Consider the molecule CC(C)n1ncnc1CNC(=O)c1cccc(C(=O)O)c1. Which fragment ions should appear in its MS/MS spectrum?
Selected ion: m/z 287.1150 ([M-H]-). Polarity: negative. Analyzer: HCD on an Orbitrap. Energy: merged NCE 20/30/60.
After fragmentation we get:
S 30-100% at m/z 120.0456 [C7H6NO-],201.0781 [C10H9N4O-],287.1146 [C14H15N4O3-].
M 5-30% at m/z 41.9983 [CNO-],68.0252 [C2H2N3-],83.0614,98.0358,243.1248 [C13H15N4O-].
